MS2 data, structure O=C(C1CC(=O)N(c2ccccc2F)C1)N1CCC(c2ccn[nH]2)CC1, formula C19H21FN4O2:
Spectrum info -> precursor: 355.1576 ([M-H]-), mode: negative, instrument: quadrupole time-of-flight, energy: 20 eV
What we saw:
- weak [0-5%]: 244.1118, 335.1507 [C19H19N4O2-]
- medium [5-30%]: 244.1083 [C13H14N3O2-], 204.0474 [C11H7FNO2-]
- strong [30-100%]: 150.1033 [C8H12N3-], 355.1588 [C19H20FN4O2-]
CCS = 190.0
